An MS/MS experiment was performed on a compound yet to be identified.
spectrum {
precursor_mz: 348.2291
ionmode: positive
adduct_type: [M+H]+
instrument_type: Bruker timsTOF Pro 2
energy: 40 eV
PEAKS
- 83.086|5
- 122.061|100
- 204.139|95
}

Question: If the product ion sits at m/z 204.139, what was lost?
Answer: C6H12N2O2
Question: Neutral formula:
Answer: C19H29N3O3
Question: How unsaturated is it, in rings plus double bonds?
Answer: 7
Question: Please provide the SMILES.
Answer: COC1CC(C(N)=O)N(C(=O)c2cc(C)n(C3CCCCC3)c2C)C1
